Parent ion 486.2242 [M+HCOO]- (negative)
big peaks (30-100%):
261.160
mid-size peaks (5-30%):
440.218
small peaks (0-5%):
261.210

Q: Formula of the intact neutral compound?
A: C24H31N3O5
Q: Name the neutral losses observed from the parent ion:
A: CH2O2 (formic acid from the adduct) to 440.218
Q: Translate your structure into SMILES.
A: COc1cccc(CNC(=O)C2(C)CCCN(C(=O)Nc3cc(OC)cc(OC)c3)C2)c1
Q: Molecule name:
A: N1-(3,5-DIMETHOXYPHENYL)-N3-[(3-METHOXYPHENYL)METHYL]-3-METHYLPIPERIDINE-1,3-DICARBOXAMIDE
Q: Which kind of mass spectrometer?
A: Orbitrap ID-X
Q: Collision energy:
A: NCE 20%
